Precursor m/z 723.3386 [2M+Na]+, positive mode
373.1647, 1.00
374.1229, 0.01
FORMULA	C20H22N4O2
PRECURSOR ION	C40H44N8NaO4+
FRAGMENTS	373.1647 C20H22N4NaO2+
INSTRUMENT	Bruker timsTOF Pro 2
COLLISION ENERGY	60 eV
CCS	260.5
